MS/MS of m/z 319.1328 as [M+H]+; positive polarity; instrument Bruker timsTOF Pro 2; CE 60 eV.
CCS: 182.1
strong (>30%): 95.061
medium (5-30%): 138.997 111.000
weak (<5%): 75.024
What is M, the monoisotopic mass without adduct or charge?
318.1247
What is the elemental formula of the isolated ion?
C16H20ClN4O+
Annotate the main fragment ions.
111.000 C6H4Cl+; 95.061 C5H7N2+
How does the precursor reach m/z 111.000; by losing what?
C10H16N4O
State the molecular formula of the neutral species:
C16H19ClN4O
double_bond_equivalents:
9
Which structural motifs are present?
amide, tertiary amine, benzene ring, piperazine, pyrazole, aryl chloride
Structure, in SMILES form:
Cn1nccc1CN1CCN(C(=O)c2ccc(Cl)cc2)CC1
